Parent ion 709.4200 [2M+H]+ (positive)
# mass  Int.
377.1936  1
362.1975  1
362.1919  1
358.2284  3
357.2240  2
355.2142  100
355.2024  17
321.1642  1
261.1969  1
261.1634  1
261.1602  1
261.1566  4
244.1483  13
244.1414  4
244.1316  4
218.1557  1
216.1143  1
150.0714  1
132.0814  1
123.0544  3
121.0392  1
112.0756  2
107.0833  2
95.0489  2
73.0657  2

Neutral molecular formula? C20H26N4O2
Fragmentation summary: 355.2142 C20H27N4O2+
Give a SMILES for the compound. C=Cn1nccc1C(=O)N1CCC2CCC(NC(=O)C34CC(C3)C4)C1C2
Which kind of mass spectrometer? Bruker timsTOF Pro 2
CE: stepped 20/40/60 eV
CCS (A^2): 276.8
